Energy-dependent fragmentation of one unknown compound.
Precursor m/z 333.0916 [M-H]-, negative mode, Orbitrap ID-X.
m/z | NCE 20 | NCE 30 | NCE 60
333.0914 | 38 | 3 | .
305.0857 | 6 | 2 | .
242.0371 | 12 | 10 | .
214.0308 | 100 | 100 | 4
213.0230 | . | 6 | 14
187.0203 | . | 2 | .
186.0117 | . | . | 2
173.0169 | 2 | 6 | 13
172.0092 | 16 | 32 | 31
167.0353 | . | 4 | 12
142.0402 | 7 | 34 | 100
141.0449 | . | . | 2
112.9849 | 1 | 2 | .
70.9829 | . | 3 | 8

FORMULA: C17H14N6S
SMILES: n1cn(-c2cccc(-c3csc(NCc4ccccc4)n3)c2)nn1
